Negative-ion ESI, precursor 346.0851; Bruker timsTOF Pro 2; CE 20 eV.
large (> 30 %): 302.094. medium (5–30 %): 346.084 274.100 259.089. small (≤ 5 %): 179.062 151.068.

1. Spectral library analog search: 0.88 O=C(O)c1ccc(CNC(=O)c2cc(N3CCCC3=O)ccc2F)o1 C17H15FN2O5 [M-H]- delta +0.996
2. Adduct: [M-H]-
3. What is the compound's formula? C16H14FN3O5
4. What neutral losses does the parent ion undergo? CO2 (carbon dioxide) to 302.094
5. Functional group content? carboxylic acid; amide; urea; benzene ring; furan; aryl fluoride
6. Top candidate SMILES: C(=O)(NCc1ccc(C(=O)O)o1)c1cc(N2CCNC2=O)ccc1F
